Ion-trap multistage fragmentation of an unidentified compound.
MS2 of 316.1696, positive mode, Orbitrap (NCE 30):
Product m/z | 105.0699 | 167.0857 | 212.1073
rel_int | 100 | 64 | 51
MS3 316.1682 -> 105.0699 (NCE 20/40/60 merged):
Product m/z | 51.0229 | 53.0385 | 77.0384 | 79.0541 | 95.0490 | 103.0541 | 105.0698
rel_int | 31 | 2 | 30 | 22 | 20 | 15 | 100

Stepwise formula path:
C22H22NO+ -(C14H13NO)-> C8H9+
adduct: [M+H]+
formula: C22H21NO
smiles: c1cccc(C(C)NC(=O)Cc2ccc(-c3ccccc3)cc2)c1
name: 2-(biphenyl-4-yl)-N-(1-phenylethyl)acetamide
